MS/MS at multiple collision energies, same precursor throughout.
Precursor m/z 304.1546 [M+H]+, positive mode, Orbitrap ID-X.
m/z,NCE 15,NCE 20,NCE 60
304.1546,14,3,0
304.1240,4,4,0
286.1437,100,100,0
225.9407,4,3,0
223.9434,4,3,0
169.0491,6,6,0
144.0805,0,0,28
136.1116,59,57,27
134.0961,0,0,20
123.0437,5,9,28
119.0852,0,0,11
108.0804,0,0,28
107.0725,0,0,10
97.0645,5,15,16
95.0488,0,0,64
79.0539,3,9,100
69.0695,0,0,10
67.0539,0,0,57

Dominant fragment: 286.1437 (C17H20NO3+) at low energy, 79.0539 (C6H7+) at high energy.
Molecular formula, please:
C17H21NO4
SMILES:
CCc1cccc(C)c1NC(=O)C1C2CCC(O2)C1C(=O)O
Chemical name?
3-[(2-ethyl-6-methylanilino)carbonyl]-7-oxabicyclo[2.2.1]heptane-2-carboxylic acid
